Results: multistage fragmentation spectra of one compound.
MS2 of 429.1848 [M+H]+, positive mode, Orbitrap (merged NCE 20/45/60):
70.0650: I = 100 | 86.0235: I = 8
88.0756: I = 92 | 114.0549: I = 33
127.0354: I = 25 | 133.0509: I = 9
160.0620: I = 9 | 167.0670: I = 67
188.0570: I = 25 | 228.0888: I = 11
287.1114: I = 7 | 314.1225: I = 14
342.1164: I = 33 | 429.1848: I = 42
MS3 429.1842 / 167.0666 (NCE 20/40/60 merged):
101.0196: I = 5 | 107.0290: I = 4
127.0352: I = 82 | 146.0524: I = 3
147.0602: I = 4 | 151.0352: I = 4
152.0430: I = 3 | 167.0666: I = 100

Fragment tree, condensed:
C21H23F2N6O2+, minus C11H14N6O2 gives C10H9F2+
1. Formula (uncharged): C21H22F2N6O2
2. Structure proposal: O=C(Nc1cnn2ccc(N3CCCC3c3cc(F)ccc3F)nc12)N1CCC(O)C1
3. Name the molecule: Larotrectinib
